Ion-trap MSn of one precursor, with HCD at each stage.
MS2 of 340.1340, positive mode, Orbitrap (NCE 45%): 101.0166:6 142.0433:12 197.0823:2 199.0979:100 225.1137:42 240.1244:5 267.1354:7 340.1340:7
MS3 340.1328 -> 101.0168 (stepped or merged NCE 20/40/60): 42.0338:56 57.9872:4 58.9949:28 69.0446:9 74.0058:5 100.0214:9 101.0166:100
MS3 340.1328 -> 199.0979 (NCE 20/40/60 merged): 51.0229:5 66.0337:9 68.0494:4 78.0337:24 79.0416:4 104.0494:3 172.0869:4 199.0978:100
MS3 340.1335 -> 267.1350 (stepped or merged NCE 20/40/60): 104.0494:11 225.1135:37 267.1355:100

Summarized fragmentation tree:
C16H18N7S+ -(C13H13N5)-> C3H5N2S+
C16H18N7S+ -(C5H7N3S)-> C11H11N4+
Question: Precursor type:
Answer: [M+H]+
Question: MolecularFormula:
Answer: C16H17N7S
Question: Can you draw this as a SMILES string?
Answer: Cc1nsc(N2CCN(c3ccc(-c4cccnc4)nn3)CC2)n1
